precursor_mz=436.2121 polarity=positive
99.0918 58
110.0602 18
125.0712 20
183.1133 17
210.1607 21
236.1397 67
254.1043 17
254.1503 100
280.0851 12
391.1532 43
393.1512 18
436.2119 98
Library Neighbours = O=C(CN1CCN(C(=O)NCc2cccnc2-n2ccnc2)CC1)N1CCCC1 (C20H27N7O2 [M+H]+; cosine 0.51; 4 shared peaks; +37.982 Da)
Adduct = [M+H]+
Candidate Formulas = C21H30ClN5O3 (+2.5 ppm), C19H34FN3O3S2 (+5.2 ppm), C18H36ClF2NO4S (+6.1 ppm); 128 CHNOPSFCl formulas within 10 ppm
Formula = C21H30ClN5O3
Neutral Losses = C2H7N (dimethylamine or ethylamine) to 391.1532
Smiles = C1CC(C(=O)N2CCN(CC(=O)Nc3ccc(Cl)cc3)CC2)CCN1C(=O)N(C)C
Instrument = Bruker timsTOF Pro 2
Collision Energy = stepped 20/40/60 eV
Ccs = 201.3
